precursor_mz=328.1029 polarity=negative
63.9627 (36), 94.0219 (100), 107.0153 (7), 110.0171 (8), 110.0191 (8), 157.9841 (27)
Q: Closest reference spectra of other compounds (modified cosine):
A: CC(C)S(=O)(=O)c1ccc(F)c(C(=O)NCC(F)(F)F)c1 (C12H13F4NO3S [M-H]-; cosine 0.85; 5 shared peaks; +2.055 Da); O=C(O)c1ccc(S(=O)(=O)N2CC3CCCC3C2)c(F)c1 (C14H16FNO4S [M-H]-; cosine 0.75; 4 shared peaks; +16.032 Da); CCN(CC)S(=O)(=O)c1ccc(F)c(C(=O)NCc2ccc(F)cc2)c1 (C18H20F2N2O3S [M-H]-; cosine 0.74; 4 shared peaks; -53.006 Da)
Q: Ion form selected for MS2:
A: [M-H]-
Q: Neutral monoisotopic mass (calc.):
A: 329.1097
Q: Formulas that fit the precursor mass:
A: C15H20FNO4S (+1.4 ppm), C13H22F3NOS2 (+2.1 ppm), C13H17F2N5OS (-6.1 ppm), C12H22Cl2FN3O2 (+8.7 ppm); 54 CHNOPSFCl formulas within 10 ppm
Q: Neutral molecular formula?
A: C15H20FNO4S
Q: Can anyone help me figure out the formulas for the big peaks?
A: 157.9841 C6H3FO2S-; 94.0219 C6H3F-; 63.9627 O2S-
Q: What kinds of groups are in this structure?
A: amide, sulfone, benzene ring, aryl fluoride
Q: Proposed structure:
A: CC(C)S(=O)(=O)c1ccc(F)c(C(=O)NC2CCCOC2)c1
Q: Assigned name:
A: 2-fluoro-N-(oxan-3-yl)-5-(propane-2-sulfonyl)benzamide
Q: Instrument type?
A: Bruker timsTOF Pro 2
Q: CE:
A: 60 eV
Q: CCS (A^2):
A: 179.6
